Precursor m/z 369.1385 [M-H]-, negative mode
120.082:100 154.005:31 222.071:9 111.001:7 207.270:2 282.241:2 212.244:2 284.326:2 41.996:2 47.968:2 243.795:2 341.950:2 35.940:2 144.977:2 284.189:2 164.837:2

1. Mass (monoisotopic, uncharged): 370.1448
2. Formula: C21H23ClN2O2
3. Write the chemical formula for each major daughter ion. 222.071 C12H13ClNO-; 154.005 C7H5ClNO-; 120.082 C8H10N-
4. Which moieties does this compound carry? amide; benzene ring; piperidine; aryl chloride
5. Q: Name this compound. 1-(4-chlorobenzoyl)-N-(4-ethylphenyl)piperidine-4-carboxamide
6. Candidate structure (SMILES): CCc1ccc(NC(=O)C2CCN(C(=O)c3ccc(Cl)cc3)CC2)cc1
7. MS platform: Bruker timsTOF Pro 2
8. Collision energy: 40 eV
9. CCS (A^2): 211.9
